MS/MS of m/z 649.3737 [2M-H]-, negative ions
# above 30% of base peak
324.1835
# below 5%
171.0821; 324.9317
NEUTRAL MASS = 325.1903
FORMULA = C18H23N5O
FRAGMENTS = 324.1835 C18H22N5O-; 171.0821 C12H11O-
GROUPS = amide; benzene ring; piperidine
SMILES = C1CCC1(Cc1ccccc1)C(=O)N1CCCC(c2nnn[nH]2)C1
NAME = 1-(1-benzylcyclobutanecarbonyl)-3-(1H-1,2,3,4-tetrazol-5-yl)piperidine
INSTRUMENT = Bruker timsTOF Pro 2
COLLISION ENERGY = stepped 20/40/60 eV
CCS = 252.1
